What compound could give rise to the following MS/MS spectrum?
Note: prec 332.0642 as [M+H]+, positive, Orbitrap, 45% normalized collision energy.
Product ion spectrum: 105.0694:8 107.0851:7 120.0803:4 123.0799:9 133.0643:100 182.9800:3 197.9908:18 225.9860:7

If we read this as [M+H]+, the neutral should be 332.0642 - 1.0073 = 331.0569 Da.
The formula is C17H18BrNO (-0.8 ppm, RDBE 9).
Main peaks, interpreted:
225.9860 C9H9BrNO+, loss of C8H10
197.9908 C8H9BrN+, loss of C9H10O
133.0643 C9H9O+, loss of C8H10BrN
107.0851 C8H11+, loss of C9H8BrNO
105.0694 C8H9+, loss of C9H10BrNO
Correct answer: Cc1cc(C)cc(C(=O)Nc2c(C)cc(Br)cc2C)c1 with formula C17H18BrNO
